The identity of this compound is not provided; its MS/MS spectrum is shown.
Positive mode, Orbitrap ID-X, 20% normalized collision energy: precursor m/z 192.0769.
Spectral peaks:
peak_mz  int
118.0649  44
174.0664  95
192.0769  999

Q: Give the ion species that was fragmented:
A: [M+H]+
Q: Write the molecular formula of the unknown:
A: C9H9N3O2
Q: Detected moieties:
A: carboxylic acid; pyrazole
Q: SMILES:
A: Cn1cccc1-c1cc(C(=O)O)[nH]n1
